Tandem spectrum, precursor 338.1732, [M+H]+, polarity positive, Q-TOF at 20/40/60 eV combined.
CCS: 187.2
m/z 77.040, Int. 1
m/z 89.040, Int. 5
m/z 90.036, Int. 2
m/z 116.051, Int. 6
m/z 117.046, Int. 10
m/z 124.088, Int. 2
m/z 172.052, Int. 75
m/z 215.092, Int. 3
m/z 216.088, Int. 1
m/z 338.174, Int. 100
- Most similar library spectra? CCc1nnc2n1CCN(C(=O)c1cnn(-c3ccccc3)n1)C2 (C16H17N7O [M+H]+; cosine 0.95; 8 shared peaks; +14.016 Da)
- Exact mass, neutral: 337.1651
- Formulas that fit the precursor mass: C17H19N7O (+2.4 ppm), C19H25F2NS (-4.9 ppm), C8H22F3N7O4 (-7.8 ppm), C11H24ClN7O3 (+8.9 ppm); 37 CHNOPSFCl formulas within 10 ppm
- Top-ranked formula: C17H19N7O
- Unsaturation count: 12
- SMILES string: CC(C)c1nnc2n1CCN(C(=O)c1cnn(-c3ccccc3)n1)C2
